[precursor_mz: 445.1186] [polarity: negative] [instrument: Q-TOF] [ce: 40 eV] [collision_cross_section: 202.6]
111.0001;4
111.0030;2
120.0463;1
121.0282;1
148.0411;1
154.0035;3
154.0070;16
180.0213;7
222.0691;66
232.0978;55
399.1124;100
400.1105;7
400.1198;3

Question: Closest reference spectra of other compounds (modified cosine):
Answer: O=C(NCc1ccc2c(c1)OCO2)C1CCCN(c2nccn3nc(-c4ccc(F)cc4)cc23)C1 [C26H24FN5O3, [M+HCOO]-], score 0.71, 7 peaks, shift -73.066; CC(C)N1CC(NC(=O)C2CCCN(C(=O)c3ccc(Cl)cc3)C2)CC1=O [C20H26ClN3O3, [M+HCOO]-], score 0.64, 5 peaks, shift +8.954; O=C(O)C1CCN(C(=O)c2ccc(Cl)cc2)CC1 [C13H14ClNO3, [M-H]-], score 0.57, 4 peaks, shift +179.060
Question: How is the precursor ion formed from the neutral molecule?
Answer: [M+HCOO]-
Question: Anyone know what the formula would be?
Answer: C21H21ClN2O4
Question: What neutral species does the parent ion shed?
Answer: CH2O2 (formic acid from the adduct) to 399.1124
Question: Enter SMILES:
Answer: O=C(NCc1ccc2c(c1)OCO2)C1CCCN(C(=O)c2ccc(Cl)cc2)C1
